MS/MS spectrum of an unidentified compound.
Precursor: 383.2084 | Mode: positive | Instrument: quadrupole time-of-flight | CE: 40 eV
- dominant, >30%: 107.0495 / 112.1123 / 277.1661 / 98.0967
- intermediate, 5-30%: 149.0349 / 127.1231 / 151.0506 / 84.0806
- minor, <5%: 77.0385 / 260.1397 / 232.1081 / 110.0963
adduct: [M+H]+
formula: C21H26N4O3
smiles: CCN1CCCC1CN(Cc1ccc(O)cc1)C(=O)c1ccc(C(N)=O)nc1
